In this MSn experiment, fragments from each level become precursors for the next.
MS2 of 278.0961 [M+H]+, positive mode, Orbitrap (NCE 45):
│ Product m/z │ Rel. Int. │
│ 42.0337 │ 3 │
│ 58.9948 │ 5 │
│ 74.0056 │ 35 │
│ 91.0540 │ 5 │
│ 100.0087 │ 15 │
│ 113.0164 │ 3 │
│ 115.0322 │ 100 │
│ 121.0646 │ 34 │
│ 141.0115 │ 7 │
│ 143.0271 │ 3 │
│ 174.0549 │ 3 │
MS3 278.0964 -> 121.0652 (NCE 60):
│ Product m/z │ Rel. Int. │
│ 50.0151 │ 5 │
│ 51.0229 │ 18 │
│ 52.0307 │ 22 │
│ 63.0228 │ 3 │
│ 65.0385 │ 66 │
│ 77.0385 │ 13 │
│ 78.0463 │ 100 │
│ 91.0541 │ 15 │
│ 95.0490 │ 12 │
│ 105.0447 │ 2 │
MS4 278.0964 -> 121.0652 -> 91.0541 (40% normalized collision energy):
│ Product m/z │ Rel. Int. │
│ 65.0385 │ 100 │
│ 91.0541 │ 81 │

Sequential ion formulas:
C13H16N3O2S+ -(C5H7N3OS)-> C8H9O+ -(CH2O)-> C7H7+
{"formula": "C13H15N3O2S", "smiles": "CNc1ncc(C(=O)NCc2cccc(OC)c2)s1"}
